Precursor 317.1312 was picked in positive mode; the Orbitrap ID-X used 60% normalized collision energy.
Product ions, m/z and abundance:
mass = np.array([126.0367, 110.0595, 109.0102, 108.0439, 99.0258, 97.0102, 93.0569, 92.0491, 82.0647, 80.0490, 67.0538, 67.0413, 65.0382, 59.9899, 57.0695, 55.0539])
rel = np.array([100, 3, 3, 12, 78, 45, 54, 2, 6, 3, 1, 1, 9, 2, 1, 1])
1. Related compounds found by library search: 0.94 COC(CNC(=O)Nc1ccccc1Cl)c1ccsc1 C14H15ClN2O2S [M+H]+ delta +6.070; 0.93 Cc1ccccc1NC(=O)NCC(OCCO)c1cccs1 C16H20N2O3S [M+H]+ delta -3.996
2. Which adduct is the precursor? [M+H-H2O]+
3. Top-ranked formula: C17H22N2O3S
4. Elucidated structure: O=C(NCC(O)c1cccs1)Nc1ccc(OCCCC)cc1
